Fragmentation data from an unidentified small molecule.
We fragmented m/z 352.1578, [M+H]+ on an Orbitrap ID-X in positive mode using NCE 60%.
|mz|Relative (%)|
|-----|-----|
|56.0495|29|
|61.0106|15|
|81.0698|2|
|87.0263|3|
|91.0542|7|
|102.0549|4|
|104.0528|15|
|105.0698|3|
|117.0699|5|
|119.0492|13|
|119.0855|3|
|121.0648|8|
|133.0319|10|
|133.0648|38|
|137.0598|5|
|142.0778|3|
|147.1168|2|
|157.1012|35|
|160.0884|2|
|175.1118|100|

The [M+H]+ assignment implies a neutral mass of 352.1578 - 1.0073 = 351.1505 Da.
Against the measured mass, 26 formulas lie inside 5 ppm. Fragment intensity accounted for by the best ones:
C18H25NO4S +0.3 ppm, 100%
C16H19F2N5O2 -0.4 ppm, 89%
C17H23FN3O2P -1.9 ppm, 89%
C12H26N5O3PS +3.2 ppm, 88%
C11H22FN7O3S +4.7 ppm, 100%
Tied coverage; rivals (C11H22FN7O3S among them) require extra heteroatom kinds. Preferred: C18H25NO4S, +0.3 ppm, RDBE 7.
Identify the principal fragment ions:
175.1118 C12H15O+, loss of C6H11NO3S
157.1012 C12H13+, loss of C6H13NO4S
133.0648 C9H9O+, loss of C9H17NO3S
104.0528 C4H10NS+, loss of C14H16O4
56.0495 C3H6N+, loss of C15H20O4S
Matched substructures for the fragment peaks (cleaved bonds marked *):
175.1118 *Cc1ccc2c(c1)CCC(C)(C)O2
104.0528 *NC(*)CCSC
Formula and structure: C18H25NO4S; CSCCC(NC(=O)Cc1ccc2c(c1)CCC(C)(C)O2)C(=O)O
Compound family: Carboxylic acids and derivatives
